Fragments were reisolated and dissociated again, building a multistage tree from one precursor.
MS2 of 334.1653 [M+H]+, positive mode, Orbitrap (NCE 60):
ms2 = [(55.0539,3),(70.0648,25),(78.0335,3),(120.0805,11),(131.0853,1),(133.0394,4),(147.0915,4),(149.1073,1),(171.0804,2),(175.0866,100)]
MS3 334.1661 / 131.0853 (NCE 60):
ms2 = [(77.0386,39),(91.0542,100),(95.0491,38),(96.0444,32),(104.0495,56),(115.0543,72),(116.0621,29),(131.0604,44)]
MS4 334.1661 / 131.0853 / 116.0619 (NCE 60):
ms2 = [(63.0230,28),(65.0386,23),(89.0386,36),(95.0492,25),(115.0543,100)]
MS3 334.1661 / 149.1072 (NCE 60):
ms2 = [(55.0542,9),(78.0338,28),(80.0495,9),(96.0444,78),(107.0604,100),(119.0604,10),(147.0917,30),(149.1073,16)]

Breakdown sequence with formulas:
C19H20N5O+, minus C10H7N3O gives C9H13N2+
Proposed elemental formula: C19H19N5O. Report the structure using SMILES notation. [nH]1nccc1-c1cccc(NC(=O)c2ccc(N3CCCC3)nc2)c1.
